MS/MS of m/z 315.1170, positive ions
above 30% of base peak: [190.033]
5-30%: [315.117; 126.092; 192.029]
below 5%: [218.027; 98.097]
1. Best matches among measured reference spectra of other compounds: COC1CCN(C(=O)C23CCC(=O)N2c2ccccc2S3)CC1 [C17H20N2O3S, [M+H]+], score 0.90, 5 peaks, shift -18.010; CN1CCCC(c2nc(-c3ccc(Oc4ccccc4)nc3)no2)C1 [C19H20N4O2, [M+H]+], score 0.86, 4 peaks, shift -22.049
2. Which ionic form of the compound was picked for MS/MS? [M+H]+
3. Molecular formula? C17H18N2O2S
4. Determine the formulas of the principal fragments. 190.033 C10H8NOS+, 126.092 C7H12NO+
5. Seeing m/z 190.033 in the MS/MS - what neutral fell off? C7H11NO
6. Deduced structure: O=C1CCC2(C(=O)N3CC4CCC3C4)Sc3ccccc3N12
7. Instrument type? Bruker timsTOF Pro 2
8. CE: 20 eV
9. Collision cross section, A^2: 168.2
